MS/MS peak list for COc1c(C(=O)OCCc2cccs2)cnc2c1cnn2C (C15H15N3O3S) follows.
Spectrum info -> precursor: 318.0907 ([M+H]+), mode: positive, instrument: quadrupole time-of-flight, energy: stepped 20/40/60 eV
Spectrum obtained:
-----
  318.0917 | 1.000 (C15H16N3O3S+)
  208.0723 | 0.778 (C9H10N3O3+)
  176.0466 | 0.580 (C8H6N3O2+)
  111.0270 | 0.554 (C6H7S+)
  132.0562 | 0.158 (C7H6N3+)
  125.0425 | 0.102
  148.0514 | 0.077 (C7H6N3O+)
  120.0564 | 0.073 (C6H6N3+)
  93.0459 | 0.068
  149.0591 | 0.065
  77.0393 | 0.052
  164.0828 | 0.048 (C8H10N3O+)
-----
CCS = 171.5
